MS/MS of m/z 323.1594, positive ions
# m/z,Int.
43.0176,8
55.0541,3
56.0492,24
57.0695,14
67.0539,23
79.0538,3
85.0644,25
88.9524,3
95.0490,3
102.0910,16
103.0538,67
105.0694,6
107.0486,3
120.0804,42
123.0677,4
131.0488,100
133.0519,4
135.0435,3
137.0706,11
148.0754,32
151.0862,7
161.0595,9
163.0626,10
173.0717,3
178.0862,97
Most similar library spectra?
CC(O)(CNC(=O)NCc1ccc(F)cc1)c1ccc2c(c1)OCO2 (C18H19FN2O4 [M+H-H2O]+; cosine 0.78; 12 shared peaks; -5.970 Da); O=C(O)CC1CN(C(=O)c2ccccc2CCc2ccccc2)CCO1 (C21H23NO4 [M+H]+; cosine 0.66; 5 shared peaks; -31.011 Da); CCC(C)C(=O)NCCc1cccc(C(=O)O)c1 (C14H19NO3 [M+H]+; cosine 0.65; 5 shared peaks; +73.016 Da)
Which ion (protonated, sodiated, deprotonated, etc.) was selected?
[M+H]+
Computed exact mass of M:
322.1529
Elemental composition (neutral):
C16H22N2O5
Assign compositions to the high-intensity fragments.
178.0862 C10H12NO2+; 148.0754 C9H10NO+; 131.0488 C9H7O+; 120.0804 C8H10N+; 103.0538 C8H7+; 85.0644 C5H9O+; 67.0539 C5H7+; 56.0492 C3H6N+
Substructure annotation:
alcohol; urea; benzene ring
Best-matching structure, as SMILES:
CC(O)(CNC(=O)NC1CCOCC1)c1ccc2c(c1)OCO2
MS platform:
Orbitrap ID-X
Energy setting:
NCE 60
